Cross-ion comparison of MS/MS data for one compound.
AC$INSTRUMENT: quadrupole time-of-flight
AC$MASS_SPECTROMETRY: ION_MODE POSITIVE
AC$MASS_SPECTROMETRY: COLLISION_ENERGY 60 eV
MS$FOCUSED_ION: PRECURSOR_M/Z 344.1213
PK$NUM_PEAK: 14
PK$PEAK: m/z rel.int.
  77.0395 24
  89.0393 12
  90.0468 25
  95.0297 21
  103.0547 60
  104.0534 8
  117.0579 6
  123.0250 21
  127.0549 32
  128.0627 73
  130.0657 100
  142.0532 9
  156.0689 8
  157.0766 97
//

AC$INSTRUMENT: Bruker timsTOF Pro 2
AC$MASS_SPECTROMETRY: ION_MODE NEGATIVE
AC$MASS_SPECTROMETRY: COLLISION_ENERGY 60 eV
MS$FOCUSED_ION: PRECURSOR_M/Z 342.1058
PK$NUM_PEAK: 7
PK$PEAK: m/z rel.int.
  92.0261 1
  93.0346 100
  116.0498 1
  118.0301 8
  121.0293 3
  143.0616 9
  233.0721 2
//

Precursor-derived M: 343.1140 from 344.1213 as [M+H]+, 343.1131 from 342.1058 as [M-H]-.
Q: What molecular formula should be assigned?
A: C18H15F2N3O2
Q: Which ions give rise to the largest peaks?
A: from the [M-H]- precursor, 143.0616 C9H7N2-; 121.0293 C7H5O2-; 118.0301 C7H4NO-; 93.0346 C6H5O-
Q: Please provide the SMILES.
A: O=C(NCc1ccc(-n2cccn2)cc1)c1ccccc1OC(F)F
